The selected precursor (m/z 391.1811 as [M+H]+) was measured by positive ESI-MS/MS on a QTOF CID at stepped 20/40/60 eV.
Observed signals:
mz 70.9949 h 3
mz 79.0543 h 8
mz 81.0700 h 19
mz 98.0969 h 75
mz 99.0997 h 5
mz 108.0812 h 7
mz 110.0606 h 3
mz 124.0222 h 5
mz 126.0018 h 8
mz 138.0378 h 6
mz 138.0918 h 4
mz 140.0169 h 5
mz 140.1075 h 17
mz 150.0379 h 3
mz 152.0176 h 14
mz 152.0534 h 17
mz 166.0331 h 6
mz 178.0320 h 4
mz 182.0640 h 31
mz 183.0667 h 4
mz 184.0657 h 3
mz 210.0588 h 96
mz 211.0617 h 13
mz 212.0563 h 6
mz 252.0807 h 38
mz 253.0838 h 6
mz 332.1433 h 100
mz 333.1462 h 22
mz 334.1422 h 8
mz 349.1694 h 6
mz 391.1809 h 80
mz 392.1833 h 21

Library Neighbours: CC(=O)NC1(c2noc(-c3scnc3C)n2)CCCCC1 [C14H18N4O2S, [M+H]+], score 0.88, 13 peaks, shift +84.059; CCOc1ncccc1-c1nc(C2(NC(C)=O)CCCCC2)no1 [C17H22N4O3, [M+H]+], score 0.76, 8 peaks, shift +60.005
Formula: C19H26N4O3S
Smiles: CC(=O)NC1(c2noc(-c3sc(C4CCCOC4)nc3C)n2)CCCCC1
